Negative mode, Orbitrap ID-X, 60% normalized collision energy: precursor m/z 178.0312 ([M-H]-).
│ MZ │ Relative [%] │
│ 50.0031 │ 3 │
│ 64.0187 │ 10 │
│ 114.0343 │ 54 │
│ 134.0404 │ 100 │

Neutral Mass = 179.0383
Fragments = 114.0343 C8H4N-
Formula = C9H6FNO2
Smiles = O=C(O)c1c[nH]c2ccc(F)cc12
